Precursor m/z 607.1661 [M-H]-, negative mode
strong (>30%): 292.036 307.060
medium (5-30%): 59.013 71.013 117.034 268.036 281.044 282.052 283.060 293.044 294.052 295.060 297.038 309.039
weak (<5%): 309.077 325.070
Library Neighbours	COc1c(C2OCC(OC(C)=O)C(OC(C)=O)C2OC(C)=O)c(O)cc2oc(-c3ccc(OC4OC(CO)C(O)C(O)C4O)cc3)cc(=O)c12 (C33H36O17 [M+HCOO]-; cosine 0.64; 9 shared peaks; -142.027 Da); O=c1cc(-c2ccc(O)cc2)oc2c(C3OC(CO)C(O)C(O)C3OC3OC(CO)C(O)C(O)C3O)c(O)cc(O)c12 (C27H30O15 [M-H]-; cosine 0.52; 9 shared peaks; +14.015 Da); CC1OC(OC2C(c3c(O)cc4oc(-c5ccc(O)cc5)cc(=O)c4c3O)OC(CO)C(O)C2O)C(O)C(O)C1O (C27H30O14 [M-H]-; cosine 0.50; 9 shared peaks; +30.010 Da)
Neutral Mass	608.1741
Formula	C28H32O15
Fragments	309.039 C17H9O6-; 307.060 C18H11O5-; 295.060 C17H11O5-; 293.044 C17H9O5-; 292.036 C17H8O5-; 282.052 C16H10O5-; 281.044 C16H9O5-; 59.013 C2H3O2-
Np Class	Shikimates and Phenylpropanoids; Flavonoids
Name	Spinosin
Smiles	COc1cc2oc(-c3ccc(O)cc3)cc(=O)c2c(O)c1C1OC(CO)C(O)C(O)C1OC1OC(CO)C(O)C(O)C1O
Reported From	Ziziphus jujuba, Ziziphus spina-christi
Instrument	Orbitrap ID-X
Collision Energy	60% (normalized)
